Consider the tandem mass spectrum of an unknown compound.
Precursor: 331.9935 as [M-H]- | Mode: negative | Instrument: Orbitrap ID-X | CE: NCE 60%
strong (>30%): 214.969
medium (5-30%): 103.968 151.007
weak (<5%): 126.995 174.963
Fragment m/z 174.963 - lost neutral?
C5H7N3OS
Deduce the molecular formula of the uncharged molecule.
C11H12ClN3O3S2
Proposed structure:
CCOCc1nnc(NS(=O)(=O)c2ccc(Cl)cc2)s1
